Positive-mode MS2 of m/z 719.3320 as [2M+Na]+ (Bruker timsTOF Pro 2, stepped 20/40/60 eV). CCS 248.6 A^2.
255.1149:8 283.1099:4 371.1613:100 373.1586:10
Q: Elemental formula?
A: C15H28N2O5S
Q: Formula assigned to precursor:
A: C30H56N4NaO10S2+
Q: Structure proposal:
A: COCC(C)(O)C(=O)N1CCC(S(=O)(=O)N2CCCCC2)CC1
